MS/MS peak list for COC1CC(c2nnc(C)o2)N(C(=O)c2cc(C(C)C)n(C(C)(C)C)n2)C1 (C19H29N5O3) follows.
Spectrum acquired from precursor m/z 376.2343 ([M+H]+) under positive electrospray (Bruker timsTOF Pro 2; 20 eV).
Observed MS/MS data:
Mass,int,annotation
137.0712,106,C7H9N2O+
193.1341,23,C11H17N2O+
221.1039,26,
236.1397,421,C12H18N3O2+
320.1723,1000,C15H22N5O3+
376.2346,101,C19H30N5O3+
Ion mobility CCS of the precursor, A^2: 192.4
